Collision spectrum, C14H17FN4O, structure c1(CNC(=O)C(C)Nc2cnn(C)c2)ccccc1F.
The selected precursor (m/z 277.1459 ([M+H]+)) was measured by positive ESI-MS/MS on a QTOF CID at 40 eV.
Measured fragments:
- (82.053 2%)
- (83.061 12%)
- (95.061 7%)
- (97.076 10%)
- (107.061 2%)
- (109.045 10%)
- (109.064 4%)
- (124.087 100%)
